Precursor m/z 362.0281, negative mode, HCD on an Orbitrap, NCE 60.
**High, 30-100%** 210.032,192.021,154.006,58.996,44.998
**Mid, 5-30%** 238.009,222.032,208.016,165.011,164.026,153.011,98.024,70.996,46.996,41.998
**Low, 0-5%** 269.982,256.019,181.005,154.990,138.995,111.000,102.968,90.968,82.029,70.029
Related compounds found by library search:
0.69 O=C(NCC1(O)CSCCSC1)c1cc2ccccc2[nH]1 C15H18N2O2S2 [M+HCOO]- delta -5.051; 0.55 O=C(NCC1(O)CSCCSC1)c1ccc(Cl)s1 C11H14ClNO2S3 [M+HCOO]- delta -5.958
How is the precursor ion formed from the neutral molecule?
[M+HCOO]-
Possible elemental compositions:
C10H7F3N5O2P (+3.0 ppm), C13H16ClNO2S2 (-3.8 ppm), C12H13FNO4PS (+3.8 ppm), C9H13ClFNO8 (-4.7 ppm); 42 CHNOPSFCl formulas within 5 ppm
What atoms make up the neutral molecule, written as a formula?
C13H16ClNO2S2
Precursor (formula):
C14H17ClNO4S2-
Assigned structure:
c1c(Cl)cccc1C(=O)NCC1(O)CSCCSC1
Proper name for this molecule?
3-Chloro-N-[(6-hydroxy-1,4-dithiepan-6-yl)methyl]benzamide
